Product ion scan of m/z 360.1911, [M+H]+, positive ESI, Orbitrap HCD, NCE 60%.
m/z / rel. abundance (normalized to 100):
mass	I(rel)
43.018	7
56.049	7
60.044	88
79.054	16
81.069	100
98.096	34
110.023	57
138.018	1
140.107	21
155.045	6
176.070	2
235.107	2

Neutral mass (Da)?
359.1845
What's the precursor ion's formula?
C19H26N3O4+
Composition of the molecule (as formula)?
C19H25N3O4
Any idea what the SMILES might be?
C1(NC(=O)CN2C(=O)C3C4C=CC(C4)C3C2=O)CCC(NC(C)=O)CC1
